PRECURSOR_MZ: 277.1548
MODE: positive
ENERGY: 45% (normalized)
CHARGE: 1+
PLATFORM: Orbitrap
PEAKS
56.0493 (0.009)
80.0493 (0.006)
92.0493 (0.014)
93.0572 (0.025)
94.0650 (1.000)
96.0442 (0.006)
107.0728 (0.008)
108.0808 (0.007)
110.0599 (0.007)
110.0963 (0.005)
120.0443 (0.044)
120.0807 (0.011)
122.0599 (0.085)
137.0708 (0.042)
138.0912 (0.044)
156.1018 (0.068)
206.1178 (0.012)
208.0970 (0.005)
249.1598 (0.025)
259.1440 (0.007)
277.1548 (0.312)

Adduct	[M+H]+
Formula	C15H20N2O3
Smiles	Cc1cc(C(=O)N2CCC(CCC(=O)O)CC2)ccn1
